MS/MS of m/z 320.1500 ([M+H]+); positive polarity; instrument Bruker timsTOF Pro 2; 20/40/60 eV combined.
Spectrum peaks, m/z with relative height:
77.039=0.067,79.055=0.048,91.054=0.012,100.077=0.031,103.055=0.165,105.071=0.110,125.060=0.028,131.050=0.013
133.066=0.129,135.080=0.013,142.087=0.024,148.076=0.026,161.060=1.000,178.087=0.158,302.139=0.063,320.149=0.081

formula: C17H21NO5
smiles: O=C(O)CC1(NC(=O)c2ccc3c(c2)CCOC3)CCOCC1
